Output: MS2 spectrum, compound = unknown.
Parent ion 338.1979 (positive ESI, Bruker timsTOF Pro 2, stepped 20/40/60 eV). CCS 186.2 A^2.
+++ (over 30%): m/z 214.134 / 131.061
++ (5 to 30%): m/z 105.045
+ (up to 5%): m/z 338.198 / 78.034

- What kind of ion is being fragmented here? [M+H]+
- Annotated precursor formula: C19H24N5O+
- Fragment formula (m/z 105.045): C6H5N2+
- What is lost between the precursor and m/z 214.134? C6H8N2O
- Neutral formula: C19H23N5O
- RDB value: 11
- Groups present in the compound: tertiary amine; pyridine; piperidine; imidazole
- SMILES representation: c1ccn2cc(CN3CCCCC3c3nnc(C4CCC4)o3)nc2c1
- Compound: 2-(5-cyclobutyl-1,3,4-oxadiazol-2-yl)-1-({imidazo[1,2-a]pyridin-2-yl}methyl)piperidine
